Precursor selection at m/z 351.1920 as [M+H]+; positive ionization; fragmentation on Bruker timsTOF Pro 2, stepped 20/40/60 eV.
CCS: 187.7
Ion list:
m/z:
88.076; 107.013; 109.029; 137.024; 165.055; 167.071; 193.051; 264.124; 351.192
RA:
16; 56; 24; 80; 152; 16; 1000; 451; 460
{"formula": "C18H26N2O5", "smiles": "COc1cc(C(=O)NCC(C)(C)N2CCOCC2)cc2c1OCCO2"}
